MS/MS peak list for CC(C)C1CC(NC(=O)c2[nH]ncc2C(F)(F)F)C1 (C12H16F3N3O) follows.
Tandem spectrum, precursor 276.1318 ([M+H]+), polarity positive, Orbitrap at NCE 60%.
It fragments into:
Product m/z,Rel. Int.,ion
55.054,999,C4H7+
138.030,346,
181.022,226,C8H3F2N2O+
120.019,225,
163.011,90,
141.009,64,
69.070,48,C5H9+
160.032,36,
53.039,28,C4H5+
